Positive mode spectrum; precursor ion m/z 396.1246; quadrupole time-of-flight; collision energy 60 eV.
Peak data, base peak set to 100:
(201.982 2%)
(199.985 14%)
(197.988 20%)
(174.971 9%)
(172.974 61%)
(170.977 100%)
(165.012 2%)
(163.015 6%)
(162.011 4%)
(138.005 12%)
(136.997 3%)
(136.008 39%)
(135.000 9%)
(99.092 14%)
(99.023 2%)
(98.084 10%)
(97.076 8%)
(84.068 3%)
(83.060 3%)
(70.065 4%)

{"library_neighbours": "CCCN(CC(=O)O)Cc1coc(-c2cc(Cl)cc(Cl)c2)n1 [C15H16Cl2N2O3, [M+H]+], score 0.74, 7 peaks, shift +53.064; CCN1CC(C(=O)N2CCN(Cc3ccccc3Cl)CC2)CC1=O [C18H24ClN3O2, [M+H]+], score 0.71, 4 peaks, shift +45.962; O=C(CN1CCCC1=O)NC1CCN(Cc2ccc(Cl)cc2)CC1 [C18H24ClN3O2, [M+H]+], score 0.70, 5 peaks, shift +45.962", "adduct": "[M+H]+", "formula": "C19H23Cl2N3O2", "smiles": "Clc1cc(Cl)cc(-c2nc(CN3CCN(CC4CCOC4)CC3)co2)c1"}
